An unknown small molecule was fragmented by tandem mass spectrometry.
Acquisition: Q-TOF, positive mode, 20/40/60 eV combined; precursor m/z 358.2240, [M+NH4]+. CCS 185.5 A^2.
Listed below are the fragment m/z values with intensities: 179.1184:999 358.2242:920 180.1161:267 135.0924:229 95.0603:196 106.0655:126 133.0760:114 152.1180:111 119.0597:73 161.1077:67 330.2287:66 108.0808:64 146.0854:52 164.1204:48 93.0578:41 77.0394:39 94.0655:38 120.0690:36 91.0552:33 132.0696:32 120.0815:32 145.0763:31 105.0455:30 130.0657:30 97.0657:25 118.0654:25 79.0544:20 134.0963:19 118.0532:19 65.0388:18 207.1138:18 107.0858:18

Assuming [M+NH4]+, what neutral mass results? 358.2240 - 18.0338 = 340.1902 Da.
Exam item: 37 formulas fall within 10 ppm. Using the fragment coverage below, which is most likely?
C19H24N4O2 +0.7 ppm, 100%
C12H24N10S -1.3 ppm, 97%
C16H25FN4O3 -2.6 ppm, 98%
C17H29N2O3P -4.1 ppm, 98%
C16H28N4O2S -9.2 ppm, 96%
Formula C19H24N4O2 matches the most product ion signal (+0.7 ppm, 10 rings plus double bonds).
Product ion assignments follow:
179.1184 C10H15N2O+, loss of C9H13N3O
161.1077 C10H13N2+, loss of C9H15N3O2
135.0924 C8H11N2+, loss of C11H17N3O2
133.0760 C8H9N2+, loss of C11H19N3O2
95.0603 C5H7N2+, loss of C14H21N3O2
Solution: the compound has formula C19H24N4O2 and SMILES CC(NC(=O)NCCC(=O)N(C)C)c1ccc(-c2cccnc2)cc1.
